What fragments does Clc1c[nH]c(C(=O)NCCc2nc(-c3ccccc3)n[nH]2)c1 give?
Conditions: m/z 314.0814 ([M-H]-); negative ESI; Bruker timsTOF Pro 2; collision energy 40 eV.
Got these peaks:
187.100:100[C10H11N4-] 170.072:9[C10H8N3-] 158.072:73[C9H8N3-] 157.064:16 143.002:18[C5H4ClN2O-] 124.991:3[C5H2ClN2-] 99.996:27[C4H3ClN-]
